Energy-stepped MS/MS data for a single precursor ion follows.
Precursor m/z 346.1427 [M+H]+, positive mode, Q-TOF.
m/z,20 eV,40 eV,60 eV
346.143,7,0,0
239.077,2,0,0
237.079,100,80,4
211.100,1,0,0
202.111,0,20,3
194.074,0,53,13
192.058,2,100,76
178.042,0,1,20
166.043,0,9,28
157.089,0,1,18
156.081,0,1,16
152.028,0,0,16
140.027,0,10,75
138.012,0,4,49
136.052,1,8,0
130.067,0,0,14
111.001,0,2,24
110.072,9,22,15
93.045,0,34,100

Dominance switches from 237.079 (C12H14ClN2O+) to 93.045 (C5H5N2+) across the collision energy range.
Question: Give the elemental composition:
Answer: C17H20ClN5O
Question: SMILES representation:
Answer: C1C(CNC(=O)NCc2cnccn2)CCN1c1ccc(Cl)cc1
